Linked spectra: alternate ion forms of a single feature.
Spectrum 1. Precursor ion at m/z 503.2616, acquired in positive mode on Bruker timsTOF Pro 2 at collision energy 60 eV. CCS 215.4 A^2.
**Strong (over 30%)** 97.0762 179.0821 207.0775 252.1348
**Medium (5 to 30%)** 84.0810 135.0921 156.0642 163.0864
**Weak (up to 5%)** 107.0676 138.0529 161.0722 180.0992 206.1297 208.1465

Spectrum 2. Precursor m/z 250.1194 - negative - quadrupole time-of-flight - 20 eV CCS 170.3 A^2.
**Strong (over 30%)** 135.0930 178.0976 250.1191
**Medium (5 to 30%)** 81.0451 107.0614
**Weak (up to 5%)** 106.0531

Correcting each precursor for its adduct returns 251.1272 from 503.2616 as [2M+H]+, 251.1267 from 250.1194 as [M-H]-.
Formula: C12H17N3O3
Fragments: from the [2M+H]+ precursor, 252.1348 C12H18N3O3+; 207.0775 C10H11N2O3+; 179.0821 C9H11N2O2+; 97.0762 C5H9N2+; 84.0810 C5H10N+
Smiles: CCN1C(=O)CC(C(=O)O)C1c1nccn1CC
